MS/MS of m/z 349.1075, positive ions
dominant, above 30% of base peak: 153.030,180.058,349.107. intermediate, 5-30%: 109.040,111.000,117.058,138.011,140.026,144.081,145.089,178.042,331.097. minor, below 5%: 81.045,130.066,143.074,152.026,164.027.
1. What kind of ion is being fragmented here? [M+H]+
2. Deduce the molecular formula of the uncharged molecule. C16H17ClN4O3
3. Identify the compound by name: 5-{[1-(3-chlorophenyl)pyrrolidin-3-yl]carbamoyl}-1-methyl-1H-pyrazole-3-carboxylic acid
4. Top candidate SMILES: Cn1nc(C(=O)O)cc1C(=O)NC1CCN(c2cccc(Cl)c2)C1
5. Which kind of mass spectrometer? Bruker timsTOF Pro 2
6. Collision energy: stepped 20/40/60 eV
7. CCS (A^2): 189.2
